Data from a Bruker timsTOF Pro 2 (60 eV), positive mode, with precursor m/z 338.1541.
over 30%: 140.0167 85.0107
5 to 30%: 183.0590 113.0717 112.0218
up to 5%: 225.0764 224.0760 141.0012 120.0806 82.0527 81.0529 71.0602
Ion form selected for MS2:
[M+H]+
Monoisotopic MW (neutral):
337.1460
Possible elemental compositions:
C16H23N3O3S (+2.4 ppm), C14H28NO4PS (-2.5 ppm), C12H23N3O8 (-5.0 ppm), C8H19F4N7O3 (-5.1 ppm), C16H20FN3O4 (+9.0 ppm); 47 CHNOPSFCl formulas within 10 ppm
Molecular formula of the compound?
C16H23N3O3S
Formula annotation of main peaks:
183.0590 C8H11N2OS+; 140.0167 C6H6NOS+; 113.0717 C5H9N2O+; 112.0218 C5H6NS+
Predicted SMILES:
Cc1cc(NC(=O)C(C)(C)C)sc1C(=O)N1CCNC(=O)C1C
